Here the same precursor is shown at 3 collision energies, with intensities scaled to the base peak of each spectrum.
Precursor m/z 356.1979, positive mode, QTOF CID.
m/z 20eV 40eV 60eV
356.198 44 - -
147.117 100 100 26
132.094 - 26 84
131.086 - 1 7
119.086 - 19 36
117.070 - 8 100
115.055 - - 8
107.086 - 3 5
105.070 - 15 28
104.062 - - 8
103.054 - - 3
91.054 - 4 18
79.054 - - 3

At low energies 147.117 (C11H15+) dominates the spectrum; 117.070 (C9H9+) does so at high energies.
Q: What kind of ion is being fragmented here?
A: [M+H]+
Q: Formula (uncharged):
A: C20H25N3O3
Q: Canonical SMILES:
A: COC(=O)N1CCc2nn(Cc3ccc(C(C)(C)C)cc3)c(=O)cc2C1
